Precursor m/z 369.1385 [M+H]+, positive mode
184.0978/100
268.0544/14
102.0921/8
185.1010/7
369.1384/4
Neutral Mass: 368.1303
Formula: C18H22ClFN2O3
Precursor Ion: C18H23ClFN2O3+
Smiles: C(=O)(CCC(=O)N1CCC(O)CC1)NC1CC1c1c(F)cccc1Cl
Name: N-[(1R,2S)-2-(2-chloro-6-fluorophenyl)cyclopropyl]-4-(4-hydroxypiperidin-1-yl)-4-oxobutanamide
Instrument: Bruker timsTOF Pro 2
Collision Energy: 20 eV
Ccs: 193.5
